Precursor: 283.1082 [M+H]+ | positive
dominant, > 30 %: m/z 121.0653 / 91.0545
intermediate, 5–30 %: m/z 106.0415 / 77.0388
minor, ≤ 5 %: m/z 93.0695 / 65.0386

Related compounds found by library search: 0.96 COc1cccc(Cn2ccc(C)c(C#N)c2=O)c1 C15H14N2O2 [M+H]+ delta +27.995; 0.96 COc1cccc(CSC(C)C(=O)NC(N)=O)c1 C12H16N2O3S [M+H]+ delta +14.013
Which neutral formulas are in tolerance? C9H20ClN4O2P (-1.1 ppm), C16H14N2O3 (+1.7 ppm), C8H18N4O5S (+4.0 ppm), C12H18F3O2P (+4.5 ppm), C11H23ClN2S2 (+6.4 ppm); 32 CHNOPSFCl formulas within 10 ppm
What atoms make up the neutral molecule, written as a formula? C16H14N2O3
Assign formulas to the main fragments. 121.0653 C8H9O+, 106.0415 C7H6O+, 91.0545 C7H7+, 77.0388 C6H5+
Compound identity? 2-{2-[(3-methoxyphenyl)methoxy]phenyl}-1,3,4-oxadiazole
Write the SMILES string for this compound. c1c(COc2ccccc2-c2nnco2)cccc1OC
Instrument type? Bruker timsTOF Pro 2
CE: 40 eV
Collision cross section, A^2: 159.5
